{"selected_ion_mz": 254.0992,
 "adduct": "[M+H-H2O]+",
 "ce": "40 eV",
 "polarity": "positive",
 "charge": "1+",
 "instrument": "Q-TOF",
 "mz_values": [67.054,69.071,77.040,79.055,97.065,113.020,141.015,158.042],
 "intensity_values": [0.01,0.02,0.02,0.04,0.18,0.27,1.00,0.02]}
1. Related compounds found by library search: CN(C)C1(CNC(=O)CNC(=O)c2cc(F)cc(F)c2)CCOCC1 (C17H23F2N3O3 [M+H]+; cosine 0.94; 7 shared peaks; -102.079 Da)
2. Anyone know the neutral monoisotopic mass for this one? 271.1020
3. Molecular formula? C13H15F2NO3
4. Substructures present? amide, alcohol, benzene ring, aryl fluoride
5. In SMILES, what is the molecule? O=C(NCC1(O)CCOCC1)c1cc(F)ccc1F
